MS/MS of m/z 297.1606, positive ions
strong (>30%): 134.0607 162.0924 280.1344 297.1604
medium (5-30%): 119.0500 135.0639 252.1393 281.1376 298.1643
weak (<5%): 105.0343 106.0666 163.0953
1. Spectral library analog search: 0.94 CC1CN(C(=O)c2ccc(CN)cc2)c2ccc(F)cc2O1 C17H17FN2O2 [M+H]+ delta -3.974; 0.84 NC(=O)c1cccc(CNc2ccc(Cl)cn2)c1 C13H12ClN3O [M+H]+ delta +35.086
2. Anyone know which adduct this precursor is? [M+H]+
3. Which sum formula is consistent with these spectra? C18H20N2O2
4. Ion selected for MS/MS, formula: C18H21N2O2+
5. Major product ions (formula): 280.1344 C18H18NO2+; 162.0924 C10H12NO+; 134.0607 C8H8NO+
6. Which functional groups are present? amide, primary amine, benzene ring
7. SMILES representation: Cc1ccc2c(c1)OC(C)CN2C(=O)c1ccc(CN)cc1
8. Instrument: Bruker timsTOF Pro 2
9. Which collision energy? 20 eV
10. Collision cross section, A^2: 171.7
